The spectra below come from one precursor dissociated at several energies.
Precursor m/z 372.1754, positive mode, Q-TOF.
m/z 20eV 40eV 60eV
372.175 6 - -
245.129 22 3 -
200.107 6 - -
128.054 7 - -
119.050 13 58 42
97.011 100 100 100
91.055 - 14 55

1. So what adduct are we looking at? [M+H]+
2. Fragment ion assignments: 245.129 C14H17N2O2+; 119.050 C8H7O+; 97.011 C5H5S+; 91.055 C7H7+
3. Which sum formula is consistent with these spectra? C20H25N3O2S
4. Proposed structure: Cc1ccc(C(=O)N2CCC(NC(=O)N(C)Cc3cccs3)CC2)cc1
